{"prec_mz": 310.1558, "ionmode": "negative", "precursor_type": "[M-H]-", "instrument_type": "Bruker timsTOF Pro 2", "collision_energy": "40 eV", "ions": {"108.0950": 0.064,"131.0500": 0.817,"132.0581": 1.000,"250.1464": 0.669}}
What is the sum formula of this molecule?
C18H21N3O2
Main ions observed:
132.0581 C7H6N3-; 131.0500 C9H7O-; 108.0950 C8H12-
Structure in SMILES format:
COc1ccccc1C1CC1C(=O)Nc1ccnn1C1CCC1
